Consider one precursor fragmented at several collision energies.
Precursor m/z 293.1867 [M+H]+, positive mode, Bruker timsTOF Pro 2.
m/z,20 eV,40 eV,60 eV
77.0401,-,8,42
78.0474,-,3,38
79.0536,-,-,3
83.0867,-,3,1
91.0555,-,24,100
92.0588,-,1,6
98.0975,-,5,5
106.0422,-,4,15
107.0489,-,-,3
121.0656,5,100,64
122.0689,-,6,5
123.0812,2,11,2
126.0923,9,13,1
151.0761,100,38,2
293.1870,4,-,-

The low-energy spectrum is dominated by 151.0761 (C9H11O2+), the high-energy spectrum by 91.0555 (C7H7+).
{"formula": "C16H24N2O3", "smiles": "COc1ccc(OC)c(CNC(=O)N2CCCCCC2)c1"}
